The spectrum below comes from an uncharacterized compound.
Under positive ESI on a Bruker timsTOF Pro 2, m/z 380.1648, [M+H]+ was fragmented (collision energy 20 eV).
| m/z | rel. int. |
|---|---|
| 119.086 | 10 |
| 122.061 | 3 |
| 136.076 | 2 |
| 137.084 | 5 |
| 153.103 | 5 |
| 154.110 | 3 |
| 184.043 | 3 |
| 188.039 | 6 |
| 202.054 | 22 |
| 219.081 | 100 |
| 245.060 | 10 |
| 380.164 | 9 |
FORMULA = C18H25N3O4S
SMILES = N1(C(=O)NCc2cccc(CC)c2)CC2(C1)C(C(=O)NC)CCS2(=O)=O
